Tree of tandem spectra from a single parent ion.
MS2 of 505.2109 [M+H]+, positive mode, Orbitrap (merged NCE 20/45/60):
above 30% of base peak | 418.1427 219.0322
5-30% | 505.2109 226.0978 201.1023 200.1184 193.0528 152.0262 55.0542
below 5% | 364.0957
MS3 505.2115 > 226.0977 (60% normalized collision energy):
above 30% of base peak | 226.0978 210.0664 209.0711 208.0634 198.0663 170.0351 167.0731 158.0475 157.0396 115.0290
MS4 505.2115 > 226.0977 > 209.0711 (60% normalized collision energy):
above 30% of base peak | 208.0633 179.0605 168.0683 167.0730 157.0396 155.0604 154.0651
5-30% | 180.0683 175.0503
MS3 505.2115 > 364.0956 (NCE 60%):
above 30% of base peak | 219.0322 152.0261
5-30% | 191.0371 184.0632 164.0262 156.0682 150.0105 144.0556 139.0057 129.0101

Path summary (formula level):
C27H30ClN6O2+ -(C14H18ClN3O)-> C13H12N3O+ -(H3N)-> C13H9N2O+
C27H30ClN6O2+ -(C8H15NO)-> C19H15ClN5O+
FORMULA	C27H29ClN6O2
CLASS	Benzenoids > Benzene and substituted derivatives > Anilides
SMILES	Cc1c(C(=O)Nc2ccc(N3CCC(N4CCOCC4)CC3)c(C#N)c2)cnn1-c1ccc(Cl)cc1
